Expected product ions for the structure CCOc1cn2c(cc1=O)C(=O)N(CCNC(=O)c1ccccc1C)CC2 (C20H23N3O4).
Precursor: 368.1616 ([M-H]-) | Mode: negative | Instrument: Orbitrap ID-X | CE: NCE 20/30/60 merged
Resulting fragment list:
mz,intensity,formula
41.9980,13,CNO-
109.0163,15,C5H3NO2-
110.0240,34,C5H4NO2-
134.0605,2,C8H8NO-
135.0192,4,
135.0442,3,C8H7O2-
136.0032,3,C6H2NO3-
138.0553,11,C7H8NO2-
177.0296,9,C8H5N2O3-
178.0374,63,C8H6N2O3-
179.0453,59,C8H7N2O3-
191.0453,4,C9H7N2O3-
203.0690,5,C10H9N3O2-
204.0768,10,C10H10N3O2-
207.0765,100,C10H11N2O3-
232.1082,11,C12H14N3O2-
339.1215,21,C18H17N3O4-
340.1292,16,C18H18N3O4-
368.1610,98,C20H22N3O4-
